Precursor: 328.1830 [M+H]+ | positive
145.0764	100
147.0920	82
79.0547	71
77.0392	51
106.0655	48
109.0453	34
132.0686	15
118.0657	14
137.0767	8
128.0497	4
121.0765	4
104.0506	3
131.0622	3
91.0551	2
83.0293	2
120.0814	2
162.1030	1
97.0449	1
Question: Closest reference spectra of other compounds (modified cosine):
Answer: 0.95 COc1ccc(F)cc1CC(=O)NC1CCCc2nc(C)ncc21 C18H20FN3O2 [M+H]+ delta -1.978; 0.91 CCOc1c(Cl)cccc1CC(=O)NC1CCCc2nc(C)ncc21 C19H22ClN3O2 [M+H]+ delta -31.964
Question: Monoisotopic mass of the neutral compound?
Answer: 327.1747
Question: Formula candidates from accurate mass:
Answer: C19H22FN3O (+3.2 ppm), C11H26FN5O3S (+5.1 ppm), C15H28ClF2NO2 (-5.9 ppm); 29 CHNOPSFCl formulas within 10 ppm
Question: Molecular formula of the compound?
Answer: C19H22FN3O
Question: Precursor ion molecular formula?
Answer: C19H23FN3O+
Question: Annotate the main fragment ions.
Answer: 147.0920 C9H11N2+; 145.0764 C9H9N2+; 109.0453 C7H6F+; 106.0655 C7H8N+; 79.0547 C6H7+
Question: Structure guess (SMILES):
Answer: Cc1ncc2c(n1)CCCC2NC(=O)C(C)(C)c1cccc(F)c1
Question: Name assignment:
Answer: 2-(3-fluorophenyl)-2-methyl-N-(2-methyl-5,6,7,8-tetrahydroquinazolin-5-yl)propanamide
Question: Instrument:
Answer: Bruker timsTOF Pro 2
Question: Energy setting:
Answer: 60 eV
Question: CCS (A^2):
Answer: 176.9
